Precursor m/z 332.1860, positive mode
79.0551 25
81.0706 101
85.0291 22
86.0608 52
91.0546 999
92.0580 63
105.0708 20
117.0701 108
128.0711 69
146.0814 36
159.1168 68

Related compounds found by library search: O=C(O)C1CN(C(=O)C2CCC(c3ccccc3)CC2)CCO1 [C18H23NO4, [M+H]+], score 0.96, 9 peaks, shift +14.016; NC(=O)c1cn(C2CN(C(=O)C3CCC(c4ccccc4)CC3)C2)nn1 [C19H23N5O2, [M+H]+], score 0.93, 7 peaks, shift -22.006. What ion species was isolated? [M+H]+. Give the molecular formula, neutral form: C19H25NO4. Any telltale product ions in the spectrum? 91.0546 = benzyl/tropylium. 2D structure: O=C(O)CC1CN(C(=O)C2CCC(c3ccccc3)CC2)CCO1. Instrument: Bruker timsTOF Pro 2. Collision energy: 40 eV. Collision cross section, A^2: 184.0.
